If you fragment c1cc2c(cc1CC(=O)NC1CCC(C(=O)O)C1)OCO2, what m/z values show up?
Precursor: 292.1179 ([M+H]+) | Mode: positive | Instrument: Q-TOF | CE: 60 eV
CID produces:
mz INTENSITY Annotation
135.0448 999 C8H7O2+
112.0764 302 C6H10NO+
77.0393 290 C6H5+
105.0341 197 C7H5O+
79.0551 84 C6H7+
84.0452 31 C4H6NO+
